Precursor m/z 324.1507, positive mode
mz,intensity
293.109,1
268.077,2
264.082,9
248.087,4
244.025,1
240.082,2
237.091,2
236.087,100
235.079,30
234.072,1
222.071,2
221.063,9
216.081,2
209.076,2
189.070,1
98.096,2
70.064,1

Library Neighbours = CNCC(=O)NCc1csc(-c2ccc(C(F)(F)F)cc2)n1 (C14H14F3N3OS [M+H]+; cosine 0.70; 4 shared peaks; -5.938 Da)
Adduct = [M+H]+
Formula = C19H18FN3O
Smiles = c1cc(-c2[nH]c3cc(F)cc4c3c2CCNC4=O)ccc1CNC
Name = Rucaparib
Instrument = Orbitrap ID-X
Collision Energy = NCE 60%
